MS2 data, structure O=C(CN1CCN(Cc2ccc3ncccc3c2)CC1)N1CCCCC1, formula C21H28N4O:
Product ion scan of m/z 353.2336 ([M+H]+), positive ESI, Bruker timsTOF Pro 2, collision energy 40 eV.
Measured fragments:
240.150 [61%]  197.108 [3%]  142.066 [100%]  97.076 [7%]
Ion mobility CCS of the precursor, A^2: 191.4
